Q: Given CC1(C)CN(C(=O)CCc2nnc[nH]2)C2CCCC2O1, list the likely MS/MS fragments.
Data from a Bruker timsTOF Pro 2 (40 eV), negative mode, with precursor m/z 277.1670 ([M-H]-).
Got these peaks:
mass/charge	Intensity	annotation
81.0328	0.039	C5H5O-
94.0411	0.808	C4H4N3-
95.0248	0.040
96.0562	0.068	C4H6N3-
98.0962	0.028	C6H12N-
122.0364	1.000	C5H4N3O-
140.0446	0.066
CCS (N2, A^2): 165.9
